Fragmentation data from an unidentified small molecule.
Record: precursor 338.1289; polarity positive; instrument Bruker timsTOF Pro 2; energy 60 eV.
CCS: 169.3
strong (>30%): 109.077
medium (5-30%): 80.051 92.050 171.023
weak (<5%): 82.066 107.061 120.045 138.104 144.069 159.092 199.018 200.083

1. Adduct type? [M+H]+
2. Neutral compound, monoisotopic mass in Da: 337.1209
3. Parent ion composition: C14H20N5O3S+
4. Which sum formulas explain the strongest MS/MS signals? 199.018 C7H7N2O3S+; 109.077 C6H9N2+; 92.050 C6H6N+; 80.051 C5H6N+
5. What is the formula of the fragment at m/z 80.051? C5H6N+
6. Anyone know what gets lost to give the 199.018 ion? C7H13N3
7. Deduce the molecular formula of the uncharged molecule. C14H19N5O3S
8. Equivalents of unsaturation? 8
9. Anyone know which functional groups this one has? amide, sulfonamide, pyridine, pyrazole
10. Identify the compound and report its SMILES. Cc1ncc(S(N)(=O)=O)cc1C(=O)N(C)Cc1cnn(C)c1C
